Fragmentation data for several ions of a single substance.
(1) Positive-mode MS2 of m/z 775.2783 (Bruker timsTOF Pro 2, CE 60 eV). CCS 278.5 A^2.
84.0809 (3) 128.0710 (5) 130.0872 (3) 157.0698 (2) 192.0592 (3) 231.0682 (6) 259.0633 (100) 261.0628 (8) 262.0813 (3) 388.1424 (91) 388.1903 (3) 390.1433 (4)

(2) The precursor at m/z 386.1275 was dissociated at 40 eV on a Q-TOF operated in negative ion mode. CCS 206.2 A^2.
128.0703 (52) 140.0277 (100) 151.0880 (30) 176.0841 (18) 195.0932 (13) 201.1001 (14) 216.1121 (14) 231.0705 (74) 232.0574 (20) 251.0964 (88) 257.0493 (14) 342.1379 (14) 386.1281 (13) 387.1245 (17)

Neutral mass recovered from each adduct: 387.1355 from 775.2783 as [2M+H]+, 387.1348 from 386.1275 as [M-H]-.
formula	C20H22ClN3O3
fragments	from the [M-H]- precursor, 342.1379 C19H21ClN3O-, 257.0493 C14H10ClN2O-, 231.0705 C13H12ClN2-, 195.0932 C13H11N2-, 128.0703 C6H10NO2-
smiles	Cc1ccc(-n2ncc(C(=O)N3CCC(C(=O)O)CC3)c2C2CC2)cc1Cl
name	1-[1-(3-chloro-4-methylphenyl)-5-cyclopropyl-1H-pyrazole-4-carbonyl]piperidine-4-carboxylic acid
